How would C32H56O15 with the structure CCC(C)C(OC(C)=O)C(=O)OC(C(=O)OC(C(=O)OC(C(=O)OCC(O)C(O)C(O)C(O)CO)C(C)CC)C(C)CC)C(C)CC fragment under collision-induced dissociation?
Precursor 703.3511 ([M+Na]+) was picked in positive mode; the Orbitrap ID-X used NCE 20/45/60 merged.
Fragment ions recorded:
High, > 30 %: m/z 311.1467, 425.2149, 703.3503
Mid, 5–30 %: m/z 197.0783, 301.1262, 415.1940
Low, ≤ 5 %: m/z 187.0570, 251.1260, 277.1551, 365.1943, 539.2803
